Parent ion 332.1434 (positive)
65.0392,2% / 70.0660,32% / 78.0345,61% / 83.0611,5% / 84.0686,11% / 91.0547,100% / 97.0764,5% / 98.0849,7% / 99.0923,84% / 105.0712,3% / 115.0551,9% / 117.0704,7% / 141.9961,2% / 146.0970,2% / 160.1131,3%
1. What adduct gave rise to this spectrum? [M+H]+
2. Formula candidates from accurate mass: C17H21N3O2S (+2.0 ppm), C18H22NO3P (+7.2 ppm), C8H20F2N7O3P (+8.4 ppm); 53 CHNOPSFCl formulas within 10 ppm
3. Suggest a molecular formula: C17H21N3O2S
4. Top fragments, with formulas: 99.0923 C5H11N2+; 91.0547 C7H7+; 78.0345 C5H4N+
5. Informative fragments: 91.0547 = benzyl/tropylium
6. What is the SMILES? c1cccc(CC2CN(C)CCN2S(=O)(=O)c2cccnc2)c1
7. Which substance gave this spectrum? 2-benzyl-4-methyl-1-(pyridine-3-sulfonyl)piperazine
8. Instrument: Bruker timsTOF Pro 2
9. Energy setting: 60 eV
10. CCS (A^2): 174.4
